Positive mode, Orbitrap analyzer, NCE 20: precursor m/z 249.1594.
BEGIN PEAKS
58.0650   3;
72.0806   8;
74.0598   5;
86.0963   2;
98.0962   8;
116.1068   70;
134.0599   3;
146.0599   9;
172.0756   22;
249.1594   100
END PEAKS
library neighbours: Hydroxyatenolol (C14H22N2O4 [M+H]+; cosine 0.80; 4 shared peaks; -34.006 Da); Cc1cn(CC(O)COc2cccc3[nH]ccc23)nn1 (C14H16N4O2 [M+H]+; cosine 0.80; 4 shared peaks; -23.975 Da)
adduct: [M+H]+
neutral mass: 248.1525
formula: C14H20N2O2
smiles: CC(C)NCC(O)COc1cccc2[nH]ccc12
name: pindolol
